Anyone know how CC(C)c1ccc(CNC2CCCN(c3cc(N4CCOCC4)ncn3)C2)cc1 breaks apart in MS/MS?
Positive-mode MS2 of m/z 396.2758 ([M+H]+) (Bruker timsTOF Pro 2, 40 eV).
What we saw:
105.0706 72 | 133.1019 315 | 193.1092 88 | 219.1248 62 | 247.1560 1000 | 262.1666 43
Ion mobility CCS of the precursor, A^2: 204.6
